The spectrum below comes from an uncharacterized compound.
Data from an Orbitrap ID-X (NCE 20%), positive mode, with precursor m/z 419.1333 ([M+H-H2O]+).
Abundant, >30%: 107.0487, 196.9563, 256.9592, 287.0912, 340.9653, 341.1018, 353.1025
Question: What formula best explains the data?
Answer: C21H24O10
Question: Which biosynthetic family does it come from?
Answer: Shikimates and Phenylpropanoids > Flavonoids
Question: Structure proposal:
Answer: O=C(CCc1ccc(O)cc1)c1c(O)cc(O)c(C2OC(CO)C(O)C(O)C2O)c1O
Question: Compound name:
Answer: Nothofagin
Question: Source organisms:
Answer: Aspalathus linearis
